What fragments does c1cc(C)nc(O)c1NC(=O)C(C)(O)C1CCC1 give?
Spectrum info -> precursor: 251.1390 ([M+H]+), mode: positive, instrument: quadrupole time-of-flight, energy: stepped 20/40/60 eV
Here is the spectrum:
[151.051, 0.04] [135.055, 0.03] [125.071, 1.00] [107.061, 0.29] [105.045, 0.03]
[92.037, 0.06] [81.070, 0.05] [80.050, 0.08]
CCS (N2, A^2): 158.4
